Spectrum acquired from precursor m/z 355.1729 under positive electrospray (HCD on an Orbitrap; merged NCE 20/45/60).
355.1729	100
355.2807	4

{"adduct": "[M+Na]+", "neutral_mass": "332.1835", "formula": "C16H28O7"}
